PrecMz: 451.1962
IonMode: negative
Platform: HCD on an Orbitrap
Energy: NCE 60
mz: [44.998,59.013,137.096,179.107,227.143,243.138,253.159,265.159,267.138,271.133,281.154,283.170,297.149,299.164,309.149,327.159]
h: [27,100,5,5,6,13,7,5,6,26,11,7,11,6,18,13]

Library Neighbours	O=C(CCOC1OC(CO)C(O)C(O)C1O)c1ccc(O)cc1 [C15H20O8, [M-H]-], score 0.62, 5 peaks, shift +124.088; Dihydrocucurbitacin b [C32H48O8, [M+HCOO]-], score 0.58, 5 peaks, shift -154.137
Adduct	[M+HCOO]-
Formula	C22H30O7
Diagnostic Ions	59.013 = acetate or sugar cross-ring ion
Np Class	Terpenoids / Diterpenoids
Smiles	C=C1C(=O)C23C(O)C1CCC2C12COC3(O)C(O)C1C(C)(C)CCC2OC(C)=O
Name	Lasiokaurin
Main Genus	Isodon
